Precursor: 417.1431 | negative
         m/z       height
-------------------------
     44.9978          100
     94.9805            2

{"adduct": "[M+HCOO]-", "candidate_formulas": "C15H27ClF2N2O2S (-0.2 ppm), C19H16N8O (+0.5 ppm), C11H17F5N8O (+0.9 ppm), C18H26ClFN2OS (+2.8 ppm); 47 CHNOPSFCl formulas within 5 ppm", "formula": "C19H16N8O", "rdbe": "16", "class": "Organoheterocyclic compounds / Quinolines and derivatives", "smiles": "c12ncc(-c3cnn(CCO)c3)nc1n(Cc1ccc3ncccc3c1)nn2", "instrument": "Orbitrap ID-X", "collision_energy": "60% (normalized)"}
